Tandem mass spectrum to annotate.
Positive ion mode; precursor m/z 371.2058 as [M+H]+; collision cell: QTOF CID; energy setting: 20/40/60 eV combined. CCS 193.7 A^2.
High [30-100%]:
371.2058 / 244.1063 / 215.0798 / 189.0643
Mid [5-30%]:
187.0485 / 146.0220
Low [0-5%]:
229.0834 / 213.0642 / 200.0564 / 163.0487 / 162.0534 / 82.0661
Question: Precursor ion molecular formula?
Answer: C18H26F3N4O+
Question: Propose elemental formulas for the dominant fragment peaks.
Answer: 244.1063 C11H13F3N3+, 215.0798 C10H10F3N2+, 189.0643 C8H8F3N2+
Question: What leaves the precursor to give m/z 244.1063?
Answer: C7H13NO
Question: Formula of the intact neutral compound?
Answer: C18H25F3N4O
Question: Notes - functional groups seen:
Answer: amide; tertiary amine; aniline nitrogen; pyridine; piperazine; trifluoromethyl
Question: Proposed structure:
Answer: O=C(CN1CCN(c2cc(C(F)(F)F)ccn2)CC1)N1CCCCCC1
